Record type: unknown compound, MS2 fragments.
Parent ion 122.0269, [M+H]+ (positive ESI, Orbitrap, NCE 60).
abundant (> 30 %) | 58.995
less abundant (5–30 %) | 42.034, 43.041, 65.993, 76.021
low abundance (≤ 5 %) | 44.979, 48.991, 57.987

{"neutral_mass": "121.0197", "precursor_ion": "C3H8NO2S+", "fragments": "76.021 C2H6NS+, 58.995 C2H3S+, 57.987 C2H2S+, 43.041 C2H5N+, 42.034 C2H4N+", "neutral_losses": "CH2O2 (formic acid (or H2O + CO)) to 76.021", "formula": "C3H7NO2S", "rdbe": "1", "class": "Amino acids, peptides, and analogues", "np_class": "Amino acids and Peptides / Small peptides", "groups": "carboxylic acid; primary amine; thiol", "smiles": "NC(CS)C(=O)O", "name": "L-cysteine"}
